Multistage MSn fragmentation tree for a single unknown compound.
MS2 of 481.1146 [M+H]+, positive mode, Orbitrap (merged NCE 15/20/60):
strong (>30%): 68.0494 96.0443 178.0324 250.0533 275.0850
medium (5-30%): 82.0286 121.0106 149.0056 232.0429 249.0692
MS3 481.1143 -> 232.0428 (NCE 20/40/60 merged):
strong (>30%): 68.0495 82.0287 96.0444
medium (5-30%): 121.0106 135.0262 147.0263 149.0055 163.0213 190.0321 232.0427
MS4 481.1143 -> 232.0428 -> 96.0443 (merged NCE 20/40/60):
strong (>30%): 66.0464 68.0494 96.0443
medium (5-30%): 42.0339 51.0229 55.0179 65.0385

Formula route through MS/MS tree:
C21H20F3N4O4S+ -(C9H10F3N3O2)-> C12H10NO2S+ -(C7H4OS)-> C5H6NO+
- Neutral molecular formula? C21H19F3N4O4S
- Suggested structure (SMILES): Cc1cc(CSc2ccccc2C(=O)NCCNc2ccc(C(F)(F)F)cc2[N+](=O)[O-])on1
